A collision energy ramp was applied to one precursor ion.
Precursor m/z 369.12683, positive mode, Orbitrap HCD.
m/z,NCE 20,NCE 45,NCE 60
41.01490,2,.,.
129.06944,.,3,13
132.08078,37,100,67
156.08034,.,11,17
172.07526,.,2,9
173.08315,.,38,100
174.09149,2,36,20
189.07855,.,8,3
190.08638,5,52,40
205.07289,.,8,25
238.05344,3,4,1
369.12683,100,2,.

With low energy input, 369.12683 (C20H21N2O3S+) is the prominent product ion; with high energy input, 173.08315 (C11H11NO+) is.
ADDUCT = [M+H]+
FRAGMENTS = 174.09149 C11H12NO+; 173.08315 C11H11NO+; 156.08034 C11H10N+; 132.08078 C9H10N+
FORMULA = C20H20N2O3S
SMILES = Cc1cc(=O)[nH]c2c(C)cc(S(=O)(=O)N3CCc4ccccc4C3)cc12
